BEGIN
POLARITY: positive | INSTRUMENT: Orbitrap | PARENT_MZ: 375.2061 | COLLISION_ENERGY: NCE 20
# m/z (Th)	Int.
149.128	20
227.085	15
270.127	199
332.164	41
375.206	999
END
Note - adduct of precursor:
[M+H]+
Neutral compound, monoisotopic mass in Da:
374.1988
Formula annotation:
C16H30N4O4S
Canonical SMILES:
NCCOCCOCCNC(=O)CCCCC1SCC2NC(=O)NC21
